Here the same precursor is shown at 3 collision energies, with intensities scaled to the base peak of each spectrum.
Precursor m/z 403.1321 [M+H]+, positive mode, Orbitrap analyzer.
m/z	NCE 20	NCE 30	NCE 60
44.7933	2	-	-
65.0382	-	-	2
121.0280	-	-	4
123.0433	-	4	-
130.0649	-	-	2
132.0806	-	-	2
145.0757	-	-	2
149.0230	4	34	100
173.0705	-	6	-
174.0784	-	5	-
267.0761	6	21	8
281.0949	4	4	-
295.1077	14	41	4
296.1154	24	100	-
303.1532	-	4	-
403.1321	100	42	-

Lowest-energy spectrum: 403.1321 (C20H23N2O5S+) on top. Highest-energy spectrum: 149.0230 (C8H5O3+) on top.
formula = C20H22N2O5S
smiles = CCCS(=O)(=O)N1CCCc2ccc(NC(=O)c3ccc4c(c3)OCO4)cc21
